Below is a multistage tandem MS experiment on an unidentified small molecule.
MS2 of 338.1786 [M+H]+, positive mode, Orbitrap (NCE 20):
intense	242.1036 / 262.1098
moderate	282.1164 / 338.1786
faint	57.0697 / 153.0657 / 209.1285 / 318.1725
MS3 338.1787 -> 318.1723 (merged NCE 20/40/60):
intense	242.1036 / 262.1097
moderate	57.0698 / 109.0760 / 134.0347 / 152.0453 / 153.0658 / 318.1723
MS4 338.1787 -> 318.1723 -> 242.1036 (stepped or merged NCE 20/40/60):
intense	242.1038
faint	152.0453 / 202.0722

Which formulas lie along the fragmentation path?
C16H22F2N5O+ -(FH)-> C16H21FN5O+ -(C4H9F)-> C12H12N5O+
Molecular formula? C16H21F2N5O. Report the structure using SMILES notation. Cc1[nH]nc(C(F)F)c1NC(=O)c1cc(C2CC2)n(C(C)(C)C)n1.
